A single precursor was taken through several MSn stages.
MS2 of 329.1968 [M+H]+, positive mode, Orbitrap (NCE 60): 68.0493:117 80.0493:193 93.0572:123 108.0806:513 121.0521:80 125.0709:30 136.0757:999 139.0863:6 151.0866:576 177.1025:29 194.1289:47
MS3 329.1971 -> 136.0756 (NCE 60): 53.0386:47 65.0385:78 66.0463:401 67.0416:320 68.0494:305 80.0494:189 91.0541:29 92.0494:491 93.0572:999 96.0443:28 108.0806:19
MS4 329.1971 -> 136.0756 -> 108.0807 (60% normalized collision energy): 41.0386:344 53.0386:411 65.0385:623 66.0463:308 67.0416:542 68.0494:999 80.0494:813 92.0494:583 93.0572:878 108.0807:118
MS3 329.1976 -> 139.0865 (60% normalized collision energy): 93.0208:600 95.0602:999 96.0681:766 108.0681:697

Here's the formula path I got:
C18H25N4O2+ -(C10H15N3O)-> C8H10NO+ -(CO)-> C7H10N+
C18H25N4O2+ -(C11H14N2O)-> C7H11N2O+
Formula: C18H24N4O2
Smiles: COc1ccnc(N2CCN(C(=O)c3cc[nH]c3C(C)C)CC2)c1
